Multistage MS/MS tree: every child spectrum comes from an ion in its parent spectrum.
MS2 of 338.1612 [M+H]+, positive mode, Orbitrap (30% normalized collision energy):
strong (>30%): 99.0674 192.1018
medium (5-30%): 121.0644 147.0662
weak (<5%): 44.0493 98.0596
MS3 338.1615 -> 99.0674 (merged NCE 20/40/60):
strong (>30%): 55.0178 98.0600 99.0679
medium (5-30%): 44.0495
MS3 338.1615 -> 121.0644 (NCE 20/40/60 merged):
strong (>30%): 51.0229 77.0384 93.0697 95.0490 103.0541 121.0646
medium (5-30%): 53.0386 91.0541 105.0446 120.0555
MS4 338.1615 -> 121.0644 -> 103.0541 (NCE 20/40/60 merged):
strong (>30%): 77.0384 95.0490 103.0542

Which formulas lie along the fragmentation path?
C18H20N5O2+ -(C10H11N5O)-> C8H9O+ -(H2O)-> C8H7+
1. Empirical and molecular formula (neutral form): C18H19N5O2
2. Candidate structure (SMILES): CC(Oc1ccccc1)C(=O)NCCn1ccnc1-c1cnccn1
